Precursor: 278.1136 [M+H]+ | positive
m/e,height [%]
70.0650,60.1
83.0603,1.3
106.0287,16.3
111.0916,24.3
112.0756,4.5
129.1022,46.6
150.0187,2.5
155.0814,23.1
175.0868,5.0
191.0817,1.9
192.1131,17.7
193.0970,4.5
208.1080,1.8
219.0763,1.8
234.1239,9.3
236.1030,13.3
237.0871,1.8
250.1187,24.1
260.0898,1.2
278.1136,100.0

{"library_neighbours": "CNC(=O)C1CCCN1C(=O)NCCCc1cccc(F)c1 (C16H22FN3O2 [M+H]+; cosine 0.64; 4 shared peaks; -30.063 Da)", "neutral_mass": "277.1063", "candidate_formulas": "C13H15N3O4 (+0.2 ppm), C10H19ClF3NO2 (+2.5 ppm), C9H19F3NO3P (+3.1 ppm), C14H11N7 (-4.6 ppm), C8H15F4N3O3 (+4.9 ppm); 10 CHNOPSFCl formulas within 5 ppm", "formula": "C13H15N3O4", "fragments": "250.1187 C12H16N3O3+, 236.1030 C11H14N3O3+, 192.1131 C10H14N3O+, 155.0814 C7H11N2O2+, 129.1022 C6H13N2O+, 111.0916 C6H11N2+, 106.0287 C6H4NO+, 70.0650 C4H8N+", "smiles": "CC(=O)NC1CCN(C(=O)c2ccc(C(=O)O)nc2)C1", "instrument": "Orbitrap ID-X", "collision_energy": "NCE 20"}
